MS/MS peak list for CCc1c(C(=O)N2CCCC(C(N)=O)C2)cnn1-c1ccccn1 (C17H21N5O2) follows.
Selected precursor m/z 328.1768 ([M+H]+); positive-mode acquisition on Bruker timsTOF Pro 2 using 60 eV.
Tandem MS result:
strong (>30%): 145.077 78.035
medium (5-30%): 200.082 172.087 170.072 157.064 155.061 144.075 143.072 131.061 117.058 105.045
CCS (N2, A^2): 178.7
